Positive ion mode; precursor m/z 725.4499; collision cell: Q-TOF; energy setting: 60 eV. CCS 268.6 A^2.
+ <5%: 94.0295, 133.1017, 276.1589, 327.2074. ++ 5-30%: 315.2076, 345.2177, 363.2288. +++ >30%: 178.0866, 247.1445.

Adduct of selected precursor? [2M+H]+
Computed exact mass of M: 362.2206
What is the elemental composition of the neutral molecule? C20H30N2O4
Assigned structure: CC(C)Cc1cc(C(=O)N2CCCC2C2COCCC2(C)O)cc(O)n1
